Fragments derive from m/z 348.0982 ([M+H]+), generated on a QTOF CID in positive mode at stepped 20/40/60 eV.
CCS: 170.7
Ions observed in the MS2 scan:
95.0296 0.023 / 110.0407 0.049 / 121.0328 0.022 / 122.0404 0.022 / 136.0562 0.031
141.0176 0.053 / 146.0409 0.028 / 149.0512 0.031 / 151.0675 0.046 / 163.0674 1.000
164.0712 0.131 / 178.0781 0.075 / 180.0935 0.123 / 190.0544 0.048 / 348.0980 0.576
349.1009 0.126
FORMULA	C17H15F2N3OS
SMILES	S(CC(=O)NCc1nc2cc(F)ccc2n1C)c1ccc(F)cc1
NAME	N-[(5-fluoro-1-methyl-1H-1,3-benzodiazol-2-yl)methyl]-2-[(4-fluorophenyl)sulfanyl]acetamide
